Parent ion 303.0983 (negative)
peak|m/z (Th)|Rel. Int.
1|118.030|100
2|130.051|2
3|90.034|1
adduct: [M-H]-
neutral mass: 304.1059
formula: C15H16N2O5
smiles: CC(Oc1ccccc1C#N)C(=O)N1CCOC(C(=O)O)C1
instrument: Bruker timsTOF Pro 2
collision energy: 40 eV
ccs: 179.7
